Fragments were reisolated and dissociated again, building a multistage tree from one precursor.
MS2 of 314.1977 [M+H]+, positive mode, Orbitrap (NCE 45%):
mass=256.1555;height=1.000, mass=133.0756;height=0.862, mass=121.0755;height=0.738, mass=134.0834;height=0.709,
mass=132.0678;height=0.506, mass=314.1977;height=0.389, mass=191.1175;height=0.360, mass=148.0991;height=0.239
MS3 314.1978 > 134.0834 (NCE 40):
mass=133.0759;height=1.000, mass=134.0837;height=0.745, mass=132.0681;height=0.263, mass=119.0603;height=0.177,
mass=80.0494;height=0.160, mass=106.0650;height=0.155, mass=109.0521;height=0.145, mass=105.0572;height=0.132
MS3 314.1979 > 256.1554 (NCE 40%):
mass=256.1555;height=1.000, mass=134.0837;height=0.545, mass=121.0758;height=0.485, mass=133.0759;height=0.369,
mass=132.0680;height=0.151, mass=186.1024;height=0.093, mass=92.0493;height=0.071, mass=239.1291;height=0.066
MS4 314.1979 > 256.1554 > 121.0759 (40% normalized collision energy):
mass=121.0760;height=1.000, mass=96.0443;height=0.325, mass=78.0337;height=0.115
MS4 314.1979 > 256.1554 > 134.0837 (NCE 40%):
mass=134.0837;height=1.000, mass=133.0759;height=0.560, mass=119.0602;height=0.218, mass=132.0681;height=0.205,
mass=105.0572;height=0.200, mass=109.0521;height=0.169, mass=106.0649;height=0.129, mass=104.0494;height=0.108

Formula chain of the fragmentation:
C17H24N5O+ -(C9H14N3O)-> C8H10N2+
C17H24N5O+ -(C3H6O)-> C14H18N5+ -(C7H9N3)-> C7H9N2+
C17H24N5O+ -(C3H6O)-> C14H18N5+ -(C6H8N3)-> C8H10N2+
From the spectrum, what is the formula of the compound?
C17H23N5O
Which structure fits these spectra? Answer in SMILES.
Cc1cnc(NCc2ccnc(N3CCOC(C)C3)c2)nc1C
